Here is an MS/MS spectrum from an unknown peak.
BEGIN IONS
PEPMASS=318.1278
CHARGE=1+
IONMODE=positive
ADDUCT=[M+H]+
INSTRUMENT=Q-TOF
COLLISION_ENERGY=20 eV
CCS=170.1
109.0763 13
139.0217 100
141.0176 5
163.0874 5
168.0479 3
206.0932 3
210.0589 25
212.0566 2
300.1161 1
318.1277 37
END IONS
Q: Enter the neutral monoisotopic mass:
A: 317.1198
Q: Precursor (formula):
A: C16H20N3O2S+
Q: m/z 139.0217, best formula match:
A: C7H7OS+
Q: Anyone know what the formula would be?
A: C16H19N3O2S
Q: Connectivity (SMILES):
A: CCc1ccsc1C(=O)NCCC(=O)NCc1ccncc1
